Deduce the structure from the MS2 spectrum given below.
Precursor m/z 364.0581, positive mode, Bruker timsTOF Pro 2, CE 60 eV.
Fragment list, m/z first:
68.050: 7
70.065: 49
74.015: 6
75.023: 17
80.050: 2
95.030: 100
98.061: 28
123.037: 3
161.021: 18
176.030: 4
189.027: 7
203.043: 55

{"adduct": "[M+H]+", "formula": "C13H12F3N3O4S", "smiles": "CN1CCC(c2nc(-c3ccc(OC(F)(F)F)cc3)no2)S1(=O)=O"}
